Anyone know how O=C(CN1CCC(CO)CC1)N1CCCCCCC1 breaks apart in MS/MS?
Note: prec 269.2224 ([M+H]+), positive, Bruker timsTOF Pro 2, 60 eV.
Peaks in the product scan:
above 30% of base peak	110.0968	128.1076
5-30%	79.0546	82.0654	83.0495	85.0651	94.0653	95.0732	97.0652	108.0813
below 5%	70.0653	77.0389	81.0711	96.0814	97.0889	98.0973
